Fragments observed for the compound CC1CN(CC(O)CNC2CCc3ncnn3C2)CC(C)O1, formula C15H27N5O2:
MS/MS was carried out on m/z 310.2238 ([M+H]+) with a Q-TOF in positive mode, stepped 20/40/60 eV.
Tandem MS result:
310.2245 100 C15H28N5O2+
128.1077 38 C7H14NO+
172.1339 37 C9H18NO2+
122.0720 23 C6H8N3+
195.1249 11 C9H15N4O+
151.0986 8 C7H11N4+
110.0970 5 C7H12N+
124.0874 5 C6H10N3+
70.0662 3 C4H8N+
142.1235 3 C8H16NO+
130.1233 2 C7H16NO+
CCS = 169.3
